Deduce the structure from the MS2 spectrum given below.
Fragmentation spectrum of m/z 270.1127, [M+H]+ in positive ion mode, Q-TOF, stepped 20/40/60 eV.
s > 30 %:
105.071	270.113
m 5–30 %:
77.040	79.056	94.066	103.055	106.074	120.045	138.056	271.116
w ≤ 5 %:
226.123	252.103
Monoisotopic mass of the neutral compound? 269.1052. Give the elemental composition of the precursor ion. C16H16NO3+. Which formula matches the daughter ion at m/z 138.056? C7H8NO2+. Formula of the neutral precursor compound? C16H15NO3. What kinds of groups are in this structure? carboxylic acid, amide, benzene ring. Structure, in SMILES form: Cc1ccc(CC(=O)Nc2ccc(C(=O)O)cc2)cc1. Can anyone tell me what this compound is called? 4-[2-(4-methylphenyl)acetamido]benzoic acid.
